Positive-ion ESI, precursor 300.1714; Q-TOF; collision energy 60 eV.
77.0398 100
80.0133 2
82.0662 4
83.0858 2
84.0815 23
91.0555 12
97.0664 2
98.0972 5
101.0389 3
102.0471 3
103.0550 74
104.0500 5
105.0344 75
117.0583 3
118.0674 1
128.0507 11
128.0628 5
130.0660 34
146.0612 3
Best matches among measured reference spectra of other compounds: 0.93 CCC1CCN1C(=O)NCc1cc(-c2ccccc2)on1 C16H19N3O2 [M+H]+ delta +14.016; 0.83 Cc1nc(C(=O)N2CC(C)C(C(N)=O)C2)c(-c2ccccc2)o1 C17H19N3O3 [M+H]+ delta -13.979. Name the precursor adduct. [M+H]+. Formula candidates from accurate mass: C17H21N3O2 (+2.5 ppm), C9H26ClN7S (-5.9 ppm), C12H21F4N3O (+6.8 ppm), C11H26ClN3O4 (+9.8 ppm); 22 CHNOPSFCl formulas within 10 ppm. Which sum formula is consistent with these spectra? C17H21N3O2. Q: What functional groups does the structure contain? urea, benzene ring. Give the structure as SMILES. CC(C)C1CCN1C(=O)NCc1cc(-c2ccccc2)on1.
